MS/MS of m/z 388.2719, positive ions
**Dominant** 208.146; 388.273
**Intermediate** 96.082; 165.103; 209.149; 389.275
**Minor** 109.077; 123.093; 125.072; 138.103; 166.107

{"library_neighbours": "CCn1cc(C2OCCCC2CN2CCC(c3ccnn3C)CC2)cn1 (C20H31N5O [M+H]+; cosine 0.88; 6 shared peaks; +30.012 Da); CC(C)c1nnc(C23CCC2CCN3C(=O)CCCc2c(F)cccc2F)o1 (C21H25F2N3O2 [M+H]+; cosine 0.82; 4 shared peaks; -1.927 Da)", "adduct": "[M+H]+", "candidate_formulas": "C20H38ClN3O2 (-1.6 ppm), C21H33N5O2 (+3.1 ppm), C20H37NO6 (+6.5 ppm), C26H33N3 (-7.3 ppm); 19 CHNOPSFCl formulas within 10 ppm", "formula": "C21H33N5O2", "fragments": "208.146 C11H18N3O+, 165.103 C9H13N2O+, 96.082 C6H10N+", "smiles": "CCn1nccc1C1OCCCC1CN1CCC(c2noc(C(C)C)n2)CC1", "instrument": "Bruker timsTOF Pro 2", "collision_energy": "20/40/60 eV combined", "ccs": "197.6"}
